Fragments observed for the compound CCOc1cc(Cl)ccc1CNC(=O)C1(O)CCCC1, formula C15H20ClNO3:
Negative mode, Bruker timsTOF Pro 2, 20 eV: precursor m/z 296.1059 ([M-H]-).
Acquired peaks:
83.051: 10 = C5H7O-, 126.995: 8 = C6H4ClO-, 128.071: 28 = C6H10NO2-, 155.027: 7 = C8H8ClO-, 156.022: 20 = C7H7ClNO-, 268.075: 100 = C13H15ClNO3-, 296.107: 77 = C15H19ClNO3-
